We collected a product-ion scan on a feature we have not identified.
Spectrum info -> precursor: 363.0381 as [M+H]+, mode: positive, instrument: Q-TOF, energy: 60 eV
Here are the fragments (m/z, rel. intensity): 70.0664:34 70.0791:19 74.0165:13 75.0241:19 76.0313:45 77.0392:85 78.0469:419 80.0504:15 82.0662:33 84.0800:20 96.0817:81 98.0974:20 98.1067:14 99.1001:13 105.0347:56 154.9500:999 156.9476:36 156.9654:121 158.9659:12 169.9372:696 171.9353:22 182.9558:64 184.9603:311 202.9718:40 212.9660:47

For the [M+H]+ case the neutral comes to 363.0381 - 1.0073 = 362.0308 Da.
Elemental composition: C13H19BrN2O3S, +2.3 ppm, RDBE 5.
My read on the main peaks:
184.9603 C7H6BrO+, loss of C6H14N2O2S
169.9372 C6H3BrO+, loss of C7H17N2O2S
156.9654 C6H6Br+, loss of C7H14N2O3S
154.9500 C6H4Br+, loss of C7H16N2O3S
96.0817 C6H10N+, loss of C7H10BrNO3S
78.0469 C6H6+, loss of C7H14BrN2O3S
77.0392 C6H5+, loss of C7H15BrN2O3S; phenyl
Interpreted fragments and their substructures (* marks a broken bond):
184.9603 *c1ccc(Br)c(OC)c1
169.9372 *Oc1cc(*)ccc1Br
156.9654 *c1ccc(Br)c(*)c1
154.9500 *c1ccc(Br)c(*)c1
The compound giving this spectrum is {[1-(4-bromo-3-methoxybenzenesulfonyl)pyrrolidin-2-yl]methyl}(methyl)amine, C13H19BrN2O3S, SMILES CNCC1CCCN1S(=O)(=O)c1ccc(Br)c(OC)c1.
